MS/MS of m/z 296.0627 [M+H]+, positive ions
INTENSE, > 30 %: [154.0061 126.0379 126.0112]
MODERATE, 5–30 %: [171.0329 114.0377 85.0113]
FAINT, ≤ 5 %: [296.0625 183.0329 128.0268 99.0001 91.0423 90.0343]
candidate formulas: C8H9ClF3N7 (-2.0 ppm), C13H14ClN3OS (+2.8 ppm), C11H16ClFNO3P (+4.7 ppm), C16H10FN3S (-8.6 ppm), C10H9F4N3O3 (-8.7 ppm); 52 CHNOPSFCl formulas within 10 ppm
formula: C13H14ClN3OS
fragments: 171.0329 C7H8ClN2O+; 154.0061 C7H5ClNO+; 126.0379 C6H8NS+; 126.0112 C6H5ClN+; 114.0377 C5H8NS+
smiles: Cc1nc(C)c(CNC(=O)c2cncc(Cl)c2C)s1
name: 5-chloro-N-[(2,4-dimethyl-1,3-thiazol-5-yl)methyl]-4-methylpyridine-3-carboxamide
instrument: Bruker timsTOF Pro 2
collision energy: 40 eV
ccs: 172.3
